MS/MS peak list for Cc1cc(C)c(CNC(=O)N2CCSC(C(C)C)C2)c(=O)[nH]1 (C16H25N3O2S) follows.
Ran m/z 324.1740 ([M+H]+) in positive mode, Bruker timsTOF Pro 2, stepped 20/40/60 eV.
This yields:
ProductMz | rel. int. | ion
93.0574 | 69 | C6H7N+
108.0811 | 139 | C7H10N+
136.0764 | 999 | C8H10NO+
146.1005 | 210 | C7H16NS+
179.0824 | 206 | C9H11N2O2+
324.1749 | 27 | C16H26N3O2S+
CCS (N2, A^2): 180.4
